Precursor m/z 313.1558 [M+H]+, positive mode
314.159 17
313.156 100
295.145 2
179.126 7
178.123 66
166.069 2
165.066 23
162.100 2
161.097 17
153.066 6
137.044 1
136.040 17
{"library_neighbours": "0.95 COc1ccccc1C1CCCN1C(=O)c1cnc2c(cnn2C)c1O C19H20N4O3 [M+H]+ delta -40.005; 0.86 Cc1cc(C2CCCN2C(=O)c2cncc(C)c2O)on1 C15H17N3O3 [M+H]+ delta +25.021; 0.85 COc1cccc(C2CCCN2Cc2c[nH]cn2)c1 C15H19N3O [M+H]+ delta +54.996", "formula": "C18H20N2O3", "precursor_ion": "C18H21N2O3+", "groups": "amide; methoxy; benzene ring; pyridine; pyrrolidine", "smiles": "COc1ccccc1C1CCN(C(=O)c2cncc(C)c2O)C1", "instrument": "Bruker timsTOF Pro 2", "collision_energy": "20 eV", "ccs": "178.2"}
